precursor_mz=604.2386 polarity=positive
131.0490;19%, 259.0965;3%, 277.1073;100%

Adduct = [M+NH4]+
Formula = C30H34O12
Fragments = 277.1073 C15H17O5+, 131.0490 C9H7O+
Class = Phenylpropanoids and polyketides > Cinnamic acids and derivatives > Cinnamic acid esters
Smiles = CC1OC(OCC2OC(OC(=O)C=Cc3ccccc3)C(O)C(O)C2O)C(O)C(OC(=O)C=Cc2ccccc2)C1O
Instrument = Orbitrap ID-X
Collision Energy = NCE 15%
